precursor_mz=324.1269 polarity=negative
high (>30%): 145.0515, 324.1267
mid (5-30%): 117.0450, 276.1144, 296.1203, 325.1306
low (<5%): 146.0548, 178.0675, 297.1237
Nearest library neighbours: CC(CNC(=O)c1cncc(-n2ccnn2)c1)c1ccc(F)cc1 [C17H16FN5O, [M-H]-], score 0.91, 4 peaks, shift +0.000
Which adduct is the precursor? [M-H]-
Mass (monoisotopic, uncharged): 325.1339
Give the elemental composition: C17H16FN5O
Which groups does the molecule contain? amide; benzene ring; pyridine; aryl fluoride
Translate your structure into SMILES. O=C(NCCCc1cccc(F)c1)c1cncc(-n2ccnn2)c1
Which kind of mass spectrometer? Bruker timsTOF Pro 2
CE: 20 eV
Collision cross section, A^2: 185.0
